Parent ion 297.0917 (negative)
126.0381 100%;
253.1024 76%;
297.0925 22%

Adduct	[M-H]-
Formula	C13H18N2O4S
Fragments	253.1024 C12H17N2O2S-, 126.0381 C6H8NS-
Smiles	CC(C)c1ncc(C(=O)N2CCOCC2CC(=O)O)s1
Instrument	Bruker timsTOF Pro 2
Collision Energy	20 eV
Ccs	174.3
